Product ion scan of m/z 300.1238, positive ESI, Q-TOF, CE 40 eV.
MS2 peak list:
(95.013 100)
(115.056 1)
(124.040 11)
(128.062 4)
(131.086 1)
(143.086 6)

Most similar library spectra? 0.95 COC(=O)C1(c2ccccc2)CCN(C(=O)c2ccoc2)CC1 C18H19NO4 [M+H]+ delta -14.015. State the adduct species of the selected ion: [M+H]+. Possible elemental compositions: C17H17NO4 (+2.6 ppm), C11H26NO2PS2 (+7.6 ppm), C10H14FN7O3 (+7.7 ppm); 33 CHNOPSFCl formulas within 10 ppm. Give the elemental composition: C17H17NO4. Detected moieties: carboxylic acid; amide; benzene ring; piperidine; furan. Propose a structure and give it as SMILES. O=C(c1ccco1)N1CCC(C(=O)O)(c2ccccc2)CC1.
